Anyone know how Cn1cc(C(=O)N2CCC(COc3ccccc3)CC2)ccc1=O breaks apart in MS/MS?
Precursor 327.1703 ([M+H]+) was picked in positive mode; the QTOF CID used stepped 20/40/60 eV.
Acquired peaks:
327.171, 100% (C19H23N2O3+); 287.151, 11%; 233.130, 5% (C13H17N2O2+)
165.103, 22% (C9H13N2O+); 165.066, 3% (C8H9N2O2+); 138.056, 27% (C7H8NO2+)
136.077, 15%; 136.040, 31% (C7H6NO2+); 123.069, 11% (C7H9NO+)
122.025, 4% (C6H4NO2+); 109.053, 12% (C6H7NO+); 108.045, 4% (C6H6NO+)
98.097, 10% (C6H12N+); 96.081, 4% (C6H10N+); 94.029, 13% (C5H4NO+)
80.050, 3% (C5H6N+)
Collision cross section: 188.0
